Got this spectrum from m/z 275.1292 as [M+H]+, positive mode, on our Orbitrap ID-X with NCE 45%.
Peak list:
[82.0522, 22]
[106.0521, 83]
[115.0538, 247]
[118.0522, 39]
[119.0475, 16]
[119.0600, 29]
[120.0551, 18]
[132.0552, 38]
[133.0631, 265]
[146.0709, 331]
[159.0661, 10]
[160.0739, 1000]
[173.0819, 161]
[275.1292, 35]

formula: C17H14N4
groups: aniline nitrogen, benzene ring, alkyne
smiles: C(#Cc1ccccc1)CNc1ccc(-n2cncn2)cc1
